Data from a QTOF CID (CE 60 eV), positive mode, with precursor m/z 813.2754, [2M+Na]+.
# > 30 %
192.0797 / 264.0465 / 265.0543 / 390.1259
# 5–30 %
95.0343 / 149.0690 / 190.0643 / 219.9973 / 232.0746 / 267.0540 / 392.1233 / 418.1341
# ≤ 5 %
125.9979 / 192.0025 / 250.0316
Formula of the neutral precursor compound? C17H22FN5O3S. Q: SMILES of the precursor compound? C1CCC(Cn2nnnc2SCC(=O)N(C)Cc2ccc(OC)c(F)c2)O1.
